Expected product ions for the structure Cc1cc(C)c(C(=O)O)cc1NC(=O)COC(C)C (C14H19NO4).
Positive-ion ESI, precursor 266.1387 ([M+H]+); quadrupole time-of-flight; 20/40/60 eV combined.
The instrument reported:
strong (>30%): 120.0811 [C8H10N+] 206.0821 [C11H12NO3+]
medium (5-30%): 77.0394 [C6H5+] 91.0551 [C7H7+] 107.0735 [C7H9N+] 160.0762 [C10H10NO+] 224.0926 [C11H14NO4+]
weak (<5%): 93.0704 [C7H9+] 103.0550 [C8H7+] 117.0576 [C8H7N+] 122.0965 [C8H12N+] 132.0808 [C9H10N+]
